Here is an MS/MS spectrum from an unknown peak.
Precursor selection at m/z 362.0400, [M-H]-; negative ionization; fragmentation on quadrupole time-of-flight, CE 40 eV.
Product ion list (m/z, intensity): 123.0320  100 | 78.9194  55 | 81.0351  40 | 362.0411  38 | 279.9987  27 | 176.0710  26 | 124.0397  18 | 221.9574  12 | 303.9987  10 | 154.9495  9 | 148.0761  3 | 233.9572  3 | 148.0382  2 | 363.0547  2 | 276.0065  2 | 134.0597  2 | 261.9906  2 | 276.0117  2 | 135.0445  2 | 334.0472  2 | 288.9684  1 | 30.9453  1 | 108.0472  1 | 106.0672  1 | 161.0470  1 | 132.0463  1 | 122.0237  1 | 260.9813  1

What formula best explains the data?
C17H18BrNO3
Canonical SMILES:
C(=O)(NC1(c2ccc(Br)cc2)CCOCC1)c1ccoc1C
